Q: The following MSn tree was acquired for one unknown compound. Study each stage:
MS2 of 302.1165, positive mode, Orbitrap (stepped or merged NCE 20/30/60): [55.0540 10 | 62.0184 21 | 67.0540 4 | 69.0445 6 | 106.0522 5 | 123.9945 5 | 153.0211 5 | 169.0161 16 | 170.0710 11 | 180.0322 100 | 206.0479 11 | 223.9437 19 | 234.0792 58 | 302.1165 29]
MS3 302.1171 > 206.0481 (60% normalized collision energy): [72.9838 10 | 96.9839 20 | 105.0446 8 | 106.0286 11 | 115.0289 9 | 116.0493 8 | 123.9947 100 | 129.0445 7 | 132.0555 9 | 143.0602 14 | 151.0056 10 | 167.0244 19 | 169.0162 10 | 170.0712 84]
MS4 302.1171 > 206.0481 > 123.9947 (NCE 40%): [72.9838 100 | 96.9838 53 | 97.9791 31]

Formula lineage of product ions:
C15H17ClN5+ -(C5H8N2)-> C10H9ClN3+ -(C4H6N2)-> C6H3ClN+
1. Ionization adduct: [M+H]+
2. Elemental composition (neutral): C15H16ClN5
3. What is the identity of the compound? 5-chloro-6-[4-(1H-imidazol-1-yl)piperidin-1-yl]-2-methylpyridine-3-carbonitrile
4. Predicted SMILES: Cc1nc(N2CCC(n3ccnc3)CC2)c(Cl)cc1C#N
